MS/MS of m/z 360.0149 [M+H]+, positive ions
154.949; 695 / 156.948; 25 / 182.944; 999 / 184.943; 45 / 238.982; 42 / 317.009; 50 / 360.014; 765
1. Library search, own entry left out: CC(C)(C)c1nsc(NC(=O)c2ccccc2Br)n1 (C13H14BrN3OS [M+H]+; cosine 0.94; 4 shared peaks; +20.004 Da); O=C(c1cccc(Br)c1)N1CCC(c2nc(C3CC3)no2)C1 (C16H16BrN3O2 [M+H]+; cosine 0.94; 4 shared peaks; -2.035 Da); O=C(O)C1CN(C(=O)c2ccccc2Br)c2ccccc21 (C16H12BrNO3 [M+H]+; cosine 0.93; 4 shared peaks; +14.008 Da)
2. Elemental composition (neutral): C16H11BrFN3O
3. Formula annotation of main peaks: 182.944 C7H4BrO+; 154.949 C6H4Br+
4. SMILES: O=C(Nc1cnn(-c2ccccc2F)c1)c1cccc(Br)c1
5. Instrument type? Bruker timsTOF Pro 2
6. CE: 20/40/60 eV combined
7. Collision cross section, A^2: 179.9
